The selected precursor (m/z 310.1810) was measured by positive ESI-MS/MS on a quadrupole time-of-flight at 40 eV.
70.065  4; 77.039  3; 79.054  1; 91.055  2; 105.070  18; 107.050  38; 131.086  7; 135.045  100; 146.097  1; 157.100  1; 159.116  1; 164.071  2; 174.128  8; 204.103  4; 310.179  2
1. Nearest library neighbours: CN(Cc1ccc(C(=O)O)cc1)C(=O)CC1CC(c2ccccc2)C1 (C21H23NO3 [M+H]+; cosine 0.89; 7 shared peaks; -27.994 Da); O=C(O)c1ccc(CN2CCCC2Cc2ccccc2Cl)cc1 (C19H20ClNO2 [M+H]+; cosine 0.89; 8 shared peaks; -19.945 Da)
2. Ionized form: [M+H]+
3. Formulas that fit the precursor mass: C15H26F3NS (-0.3 ppm), C20H23NO2 (+2.7 ppm), C15H24ClN5 (+5.5 ppm), C9H23N7O5 (-7.6 ppm); 20 CHNOPSFCl formulas within 10 ppm
4. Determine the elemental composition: C20H23NO2
5. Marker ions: 77.039 = phenyl; 70.065 = pyrrolinium (proline/pyrrolidine immonium)
6. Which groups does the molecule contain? carboxylic acid; tertiary amine; benzene ring; pyrrolidine
7. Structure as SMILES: c1cc(CC2CCCN2Cc2ccc(C(=O)O)cc2)ccc1C
